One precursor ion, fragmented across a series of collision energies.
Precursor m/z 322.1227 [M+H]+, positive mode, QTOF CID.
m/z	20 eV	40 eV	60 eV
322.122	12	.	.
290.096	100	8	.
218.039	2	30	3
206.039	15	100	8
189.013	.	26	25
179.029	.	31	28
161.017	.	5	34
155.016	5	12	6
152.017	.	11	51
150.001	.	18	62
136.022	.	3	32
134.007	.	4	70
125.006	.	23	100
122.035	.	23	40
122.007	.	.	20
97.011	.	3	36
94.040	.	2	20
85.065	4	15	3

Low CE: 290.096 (C14H16N3O2S+) most intense. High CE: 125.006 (C6H5OS+) most intense.
Which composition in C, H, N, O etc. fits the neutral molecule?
C15H19N3O3S
Please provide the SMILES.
COCc1ccsc1C(=O)Nc1cnn(CC2CCCO2)c1
